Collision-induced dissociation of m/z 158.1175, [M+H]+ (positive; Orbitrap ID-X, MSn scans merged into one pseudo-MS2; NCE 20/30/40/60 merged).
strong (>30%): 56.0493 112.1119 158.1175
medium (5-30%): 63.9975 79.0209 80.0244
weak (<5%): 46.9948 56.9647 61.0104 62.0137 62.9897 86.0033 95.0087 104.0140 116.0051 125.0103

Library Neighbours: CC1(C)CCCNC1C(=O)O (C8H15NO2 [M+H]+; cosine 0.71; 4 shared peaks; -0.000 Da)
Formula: C8H15NO2
Fragments: 112.1119 C7H14N+, 56.0493 C3H6N+
Name: 4,4-dimethylpiperidine-2-carboxylic Acid
Smiles: CC1(C)CCNC(C(=O)O)C1
